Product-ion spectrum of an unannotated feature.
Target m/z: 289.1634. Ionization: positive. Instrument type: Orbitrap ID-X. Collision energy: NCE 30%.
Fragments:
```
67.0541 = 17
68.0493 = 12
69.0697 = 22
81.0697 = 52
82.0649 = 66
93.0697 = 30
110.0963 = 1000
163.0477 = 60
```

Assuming [M+H]+, what neutral mass results? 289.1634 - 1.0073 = 288.1561 Da.
Accurate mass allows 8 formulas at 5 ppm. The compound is C13H19F3N4 (-0.2 ppm, 5 rings plus double bonds).
MS2 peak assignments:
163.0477 C6H6F3N2+, loss of C7H14N2
110.0963 C7H12N+, loss of C6H8F3N3
93.0697 C7H9+, loss of C6H11F3N4
82.0649 C5H8N+, loss of C8H12F3N3
81.0697 C6H9+, loss of C7H11F3N4
The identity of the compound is Cn1nc(C(F)(F)F)cc1CNC1CCNC12CCC2, formula C13H19F3N4.
